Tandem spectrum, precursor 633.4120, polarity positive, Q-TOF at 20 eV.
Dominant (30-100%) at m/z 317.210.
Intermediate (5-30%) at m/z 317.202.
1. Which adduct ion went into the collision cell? [2M+H]+
2. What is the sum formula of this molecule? C16H24N6O
3. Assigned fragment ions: 317.210 C16H25N6O+
